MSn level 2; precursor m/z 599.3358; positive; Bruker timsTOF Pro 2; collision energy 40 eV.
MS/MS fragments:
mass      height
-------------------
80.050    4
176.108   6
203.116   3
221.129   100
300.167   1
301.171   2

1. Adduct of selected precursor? [2M+H]+
2. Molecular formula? C17H21N3O2
3. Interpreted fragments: 221.129 C12H17N2O2+, 176.108 C11H14NO+, 80.050 C5H6N+
4. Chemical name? 1-(2-methoxyphenyl)-3-{[(1H-pyrrol-3-yl)methyl]amino}piperidin-2-one
5. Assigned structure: COc1ccccc1N1CCCC(NCc2cc[nH]c2)C1=O
